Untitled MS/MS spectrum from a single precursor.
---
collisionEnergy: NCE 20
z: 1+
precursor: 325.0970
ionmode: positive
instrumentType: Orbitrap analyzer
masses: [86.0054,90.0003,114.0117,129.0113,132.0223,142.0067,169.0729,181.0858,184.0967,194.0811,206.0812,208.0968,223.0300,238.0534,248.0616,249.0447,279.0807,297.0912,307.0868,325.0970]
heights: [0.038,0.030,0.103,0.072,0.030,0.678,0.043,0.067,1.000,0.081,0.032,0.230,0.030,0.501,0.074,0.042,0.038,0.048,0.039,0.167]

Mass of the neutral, [M+H]+ basis: 325.0970 - 1.0073 = 324.0897 Da
37 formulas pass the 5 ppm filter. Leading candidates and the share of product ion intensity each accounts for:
C13H16N4O4S +1.5 ppm, 100%
C10H17FN4O5S -2.0 ppm, 99%
C8H17ClN8O2S +4.2 ppm, 99%
Most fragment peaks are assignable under C13H16N4O4S, so it is kept (+1.5 ppm, RDBE 8).
Fragments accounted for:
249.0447 C10H9N4O2S+, loss of C3H8O2
238.0534 C11H12NO3S+, loss of C2H5N3O
208.0968 C11H14NO3+, loss of C2H3N3OS
194.0811 C10H12NO3+, loss of C3H5N3OS
184.0967 C9H14NO3+, loss of C4H3N3OS
142.0067 C4H4N3OS+, loss of C9H13NO3
114.0117 C3H4N3S+, loss of C10H13NO4
These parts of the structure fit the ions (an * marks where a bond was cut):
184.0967 *Nc1cc(OC)c(OC)c(OC)c1
142.0067 *C(=O)CSc1cn[nH]n1
114.0117 *CSc1cn[nH]n1
It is 2-(1H-1,2,3-triazol-5-ylsulfanyl)-N-(3,4,5-trimethoxyphenyl)acetamide, C13H16N4O4S; SMILES string COc1cc(NC(=O)CSc2cn[nH]n2)cc(OC)c1OC.
